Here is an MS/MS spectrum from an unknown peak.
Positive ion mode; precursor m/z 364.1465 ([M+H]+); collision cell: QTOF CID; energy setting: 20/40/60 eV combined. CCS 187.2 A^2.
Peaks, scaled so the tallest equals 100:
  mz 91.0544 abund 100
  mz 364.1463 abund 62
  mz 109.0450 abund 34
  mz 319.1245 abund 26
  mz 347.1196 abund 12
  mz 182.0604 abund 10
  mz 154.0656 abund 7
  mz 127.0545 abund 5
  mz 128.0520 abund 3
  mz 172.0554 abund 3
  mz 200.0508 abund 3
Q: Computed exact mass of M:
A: 363.1383
Q: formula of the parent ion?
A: C21H19FN3O2+
Q: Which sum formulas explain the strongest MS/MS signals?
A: 347.1196 C21H16FN2O2+; 319.1245 C20H16FN2O+; 109.0450 C7H6F+; 91.0544 C7H7+
Q: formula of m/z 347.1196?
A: C21H16FN2O2+
Q: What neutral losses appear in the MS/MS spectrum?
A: H3N (ammonia) to 347.1196, CH3NO (formamide (or NH3 + CO)) to 319.1245
Q: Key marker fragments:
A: 109.0450 = fluorobenzyl; 91.0544 = benzyl/tropylium
Q: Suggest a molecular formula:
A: C21H18FN3O2
Q: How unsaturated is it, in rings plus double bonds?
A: 14
Q: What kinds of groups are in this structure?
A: amide; benzene ring; pyridine; aryl fluoride
Q: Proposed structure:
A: NC(=O)c1ccc(C(=O)N(Cc2ccccc2)Cc2ccccc2F)cn1
